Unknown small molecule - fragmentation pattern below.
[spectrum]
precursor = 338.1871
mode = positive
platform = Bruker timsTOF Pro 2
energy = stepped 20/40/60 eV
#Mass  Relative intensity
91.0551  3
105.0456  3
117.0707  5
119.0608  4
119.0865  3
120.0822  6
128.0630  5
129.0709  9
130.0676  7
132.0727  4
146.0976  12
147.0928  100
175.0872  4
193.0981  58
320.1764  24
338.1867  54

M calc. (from [M+H]+): 338.1871 - 1.0073 = 337.1798 Da
Formula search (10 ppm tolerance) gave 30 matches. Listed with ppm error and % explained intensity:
C17H24FN3O3 -1.0 ppm, 98%
C20H23N3O2 +2.4 ppm, 98%
C13H20FN9O +6.9 ppm, 98%
Result: C20H23N3O2 (+2.4 ppm, RDBE 11). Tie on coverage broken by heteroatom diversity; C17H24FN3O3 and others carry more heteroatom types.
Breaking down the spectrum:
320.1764 C20H22N3O+, loss of water (H2O)
193.0981 C10H13N2O2+, loss of C10H11N
147.0928 C9H11N2+, loss of C11H13NO2
146.0976 C10H12N+, loss of C10H12N2O2
130.0676 C9H8N+, loss of C11H16N2O2
129.0709 C10H9+, loss of C10H15N3O2
120.0822 C8H10N+, loss of C12H14N2O2
Fragment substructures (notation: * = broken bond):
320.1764 *CC1c2ccccc2CCN1C(=O)c1cc(N2CCCC2)ccn1
147.0928 *c1cc(N2CCCC2)ccn1
146.0976 *CC1c2ccccc2CCN1*
130.0676 *C1c2ccccc2CCN1*
In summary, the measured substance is O=C(c1cc(N2CCCC2)ccn1)N1CCc2ccccc2C1CO, of composition C20H23N3O2.
